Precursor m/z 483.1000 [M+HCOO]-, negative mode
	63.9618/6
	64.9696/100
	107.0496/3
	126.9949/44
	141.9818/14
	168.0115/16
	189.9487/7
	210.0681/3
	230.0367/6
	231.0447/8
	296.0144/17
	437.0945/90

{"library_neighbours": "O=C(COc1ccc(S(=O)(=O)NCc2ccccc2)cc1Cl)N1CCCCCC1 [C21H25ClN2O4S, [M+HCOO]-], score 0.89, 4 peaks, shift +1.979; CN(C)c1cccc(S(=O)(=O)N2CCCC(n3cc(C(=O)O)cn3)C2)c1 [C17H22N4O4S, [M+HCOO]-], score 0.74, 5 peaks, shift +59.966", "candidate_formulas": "C16H19ClF4N6S (+0.3 ppm), C20H23ClN2O5S (+0.4 ppm), C11H24Cl2N6O8 (-3.4 ppm), C13H19F5N4O5S (+4.9 ppm); 154 CHNOPSFCl formulas within 5 ppm", "formula": "C20H23ClN2O5S", "precursor_ion": "C21H24ClN2O7S-", "fragments": "437.0945 C20H22ClN2O5S-; 296.0144 C13H11ClNO3S-; 210.0681 C11H13ClNO-; 64.9696 HO2S-; 63.9618 O2S-", "neutral_losses": "CH2O2 (formic acid from the adduct) to 437.0945", "smiles": "O=C(COc1ccc(S(=O)(=O)NCc2ccccc2)cc1Cl)NCC1CCCO1", "instrument": "Orbitrap ID-X", "collision_energy": "stepped or merged NCE 15/20/60"}
